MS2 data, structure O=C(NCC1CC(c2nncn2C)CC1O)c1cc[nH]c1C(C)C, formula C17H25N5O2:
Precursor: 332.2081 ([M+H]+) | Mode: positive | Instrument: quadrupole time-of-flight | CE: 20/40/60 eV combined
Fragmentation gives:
80.050	4
93.058	9
108.082	15
121.053	5
136.077	100
162.104	10
179.130	8
180.114	4
197.141	42
223.120	4
314.199	4
332.209	23
CCS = 181.3
